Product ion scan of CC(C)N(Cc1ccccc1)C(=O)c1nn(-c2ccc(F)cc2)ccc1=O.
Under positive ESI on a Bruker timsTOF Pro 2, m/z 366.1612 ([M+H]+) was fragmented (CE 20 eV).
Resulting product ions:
strong (>30%): 91.054 274.100 366.162
medium (5-30%): 216.058 217.046 324.115
weak (<5%): 258.104 281.109
